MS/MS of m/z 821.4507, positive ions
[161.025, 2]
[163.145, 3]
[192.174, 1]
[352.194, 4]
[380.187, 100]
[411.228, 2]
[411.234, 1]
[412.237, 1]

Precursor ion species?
[2M+H]+
What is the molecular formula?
C24H30N2O4
Connectivity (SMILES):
CNC(=O)CN(CC12CC3CC(CC(C)(C3)C1)C2)C(=O)c1cccc2c1OC(=O)C2
MS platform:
Bruker timsTOF Pro 2
Collision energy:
40 eV
CCS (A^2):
282.4
